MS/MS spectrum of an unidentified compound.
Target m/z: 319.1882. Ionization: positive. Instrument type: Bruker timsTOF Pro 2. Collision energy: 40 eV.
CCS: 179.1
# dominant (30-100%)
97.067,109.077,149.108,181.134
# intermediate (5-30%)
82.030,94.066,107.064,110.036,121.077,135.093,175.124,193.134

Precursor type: [M+H]+. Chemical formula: C15H22N6O2. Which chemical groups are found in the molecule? amide; pyrazole. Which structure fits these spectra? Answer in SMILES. CCn1cc(C2OCCCC2CNC(=O)c2cnnn2C)cn1.
